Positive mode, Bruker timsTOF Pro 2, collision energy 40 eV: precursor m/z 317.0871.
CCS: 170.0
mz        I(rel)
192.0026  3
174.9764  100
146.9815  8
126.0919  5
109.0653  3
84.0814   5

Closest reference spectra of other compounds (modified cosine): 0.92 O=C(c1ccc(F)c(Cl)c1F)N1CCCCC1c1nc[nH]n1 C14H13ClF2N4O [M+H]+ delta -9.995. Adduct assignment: [M+H]+. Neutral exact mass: 316.0790. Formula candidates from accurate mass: C8H21N4O3PS2 (+1.8 ppm), C14H15ClF2N2O2 (+2.6 ppm), C14H17FO5S (+5.5 ppm); 65 CHNOPSFCl formulas within 10 ppm. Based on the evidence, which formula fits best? C14H15ClF2N2O2. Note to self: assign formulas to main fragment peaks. 174.9764 C7H2ClF2O+; 146.9815 C6H2ClF2+; 126.0919 C7H12NO+. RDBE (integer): 7. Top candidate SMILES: CC1(C)NC(=O)CCC1NC(=O)c1cc(F)c(Cl)cc1F.
